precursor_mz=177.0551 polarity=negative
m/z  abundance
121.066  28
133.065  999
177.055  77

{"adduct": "[M-H]-", "formula": "C10H10O3", "fragments": "133.065 C9H9O-", "name": "(2R,3S)-3-Methyl-2,3-dihydro-1-benzofuran-2-carboxylic acid", "smiles": "C(=O)(O)C1Oc2ccccc2C1C", "instrument": "Orbitrap ID-X", "collision_energy": "30% (normalized)"}
